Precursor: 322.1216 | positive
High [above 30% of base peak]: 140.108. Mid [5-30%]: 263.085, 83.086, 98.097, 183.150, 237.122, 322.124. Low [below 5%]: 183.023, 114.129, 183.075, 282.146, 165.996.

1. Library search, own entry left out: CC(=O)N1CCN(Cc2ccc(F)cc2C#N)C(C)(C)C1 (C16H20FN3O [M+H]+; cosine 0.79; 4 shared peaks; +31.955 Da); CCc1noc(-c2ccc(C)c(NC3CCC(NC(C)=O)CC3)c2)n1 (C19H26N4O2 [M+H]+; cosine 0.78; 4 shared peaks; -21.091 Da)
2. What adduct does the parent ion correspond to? [M+H]+
3. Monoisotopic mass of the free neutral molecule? 321.1147
4. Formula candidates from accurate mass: C15H19N3O3S (-1.2 ppm), C11H22ClF2NO5 (-3.5 ppm), C17H20ClNO3 (+3.6 ppm); 53 CHNOPSFCl formulas within 10 ppm
5. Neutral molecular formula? C15H19N3O3S
6. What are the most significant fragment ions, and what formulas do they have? 263.085 C13H15N2O2S+, 140.108 C8H14NO+, 114.129 C7H16N+, 98.097 C6H12N+, 83.086 C6H11+
7. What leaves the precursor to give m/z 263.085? C2H5NO
8. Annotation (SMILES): CNC(=O)C1(NS(=O)(=O)c2ccc(C#N)cc2)CCCCC1
9. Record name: 1-(4-cyanobenzenesulfonamido)-N-methylcyclohexane-1-carboxamide
10. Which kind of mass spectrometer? Bruker timsTOF Pro 2
11. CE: 20 eV
12. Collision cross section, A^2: 174.7
